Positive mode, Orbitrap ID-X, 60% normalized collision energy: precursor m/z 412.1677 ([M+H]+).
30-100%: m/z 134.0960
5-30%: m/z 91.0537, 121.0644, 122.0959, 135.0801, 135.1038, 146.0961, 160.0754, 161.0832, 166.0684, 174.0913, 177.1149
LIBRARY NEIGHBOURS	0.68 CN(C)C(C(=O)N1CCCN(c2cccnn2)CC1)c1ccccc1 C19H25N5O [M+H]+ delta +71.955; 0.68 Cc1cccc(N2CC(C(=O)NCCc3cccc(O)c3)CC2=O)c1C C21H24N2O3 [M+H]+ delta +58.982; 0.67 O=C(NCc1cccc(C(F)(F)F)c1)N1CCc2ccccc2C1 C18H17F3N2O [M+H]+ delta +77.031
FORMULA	C22H25N3O3S
SMILES	Cc1cc(C)c(NC(=O)CSc2nnc(COc3c(C)cccc3C)o2)c(C)c1
